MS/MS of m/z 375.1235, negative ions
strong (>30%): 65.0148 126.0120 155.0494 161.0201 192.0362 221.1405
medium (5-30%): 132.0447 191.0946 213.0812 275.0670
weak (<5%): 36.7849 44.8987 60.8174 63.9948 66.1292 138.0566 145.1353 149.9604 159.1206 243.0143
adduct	[M-H]-
formula	C18H21ClN4O3
precursor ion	C18H20ClN4O3-
smiles	c1ccc(Cl)c(-n2nc(C(=O)N3CCCCC3CCC(=O)O)nc2C)c1
name	3-{1-[1-(2-chlorophenyl)-5-methyl-1H-1,2,4-triazole-3-carbonyl]piperidin-2-yl}propanoic acid
instrument	Bruker timsTOF Pro 2
collision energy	60 eV
ccs	196.9
